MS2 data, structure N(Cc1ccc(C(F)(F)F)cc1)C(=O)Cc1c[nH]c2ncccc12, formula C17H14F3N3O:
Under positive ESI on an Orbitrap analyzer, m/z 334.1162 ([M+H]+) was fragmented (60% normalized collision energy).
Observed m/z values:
109.0444 / 2,
131.0599 / 100,
132.0677 / 14,
133.0755 / 3,
154.0458 / 2,
156.0614 / 2,
159.0411 / 13,
159.0550 / 10
